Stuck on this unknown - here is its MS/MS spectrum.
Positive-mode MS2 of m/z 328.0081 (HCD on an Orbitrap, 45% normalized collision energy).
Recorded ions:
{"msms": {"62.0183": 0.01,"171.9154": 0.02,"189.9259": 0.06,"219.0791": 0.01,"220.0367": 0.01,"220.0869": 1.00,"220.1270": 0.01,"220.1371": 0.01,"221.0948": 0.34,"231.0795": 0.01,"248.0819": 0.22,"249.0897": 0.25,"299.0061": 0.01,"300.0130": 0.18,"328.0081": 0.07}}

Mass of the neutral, [M+H]+ basis: 328.0081 - 1.0073 = 327.0008 Da
The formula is C15H10BrN3O (+0.3 ppm, RDBE 12).
Can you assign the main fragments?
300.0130 C14H11BrN3+, loss of carbon monoxide (CO)
249.0897 C15H11N3O+, loss of a bromine radical (Br)
248.0819 C15H10N3O+, loss of hydrogen bromide (BrH)
221.0948 C14H11N3+, loss of CBrO
220.0869 C14H10N3+, loss of CHBrO
Substructures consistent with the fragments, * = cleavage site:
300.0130 *Cc1c(-c2ncccc2N*)[nH]c2ccc(Br)cc12
249.0897 *c1ccc2[nH]c3c(c2c1)CC(=O)Nc1cccnc1-3
248.0819 *c1ccc2[nH]c3c(c2c1)CC(=O)Nc1cccnc1-3
Q: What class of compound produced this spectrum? Indoles
Everything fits 1-Azakenpaullone, C15H10BrN3O, SMILES O=C1Cc2c([nH]c3ccc(Br)cc23)-c2ncccc2N1.
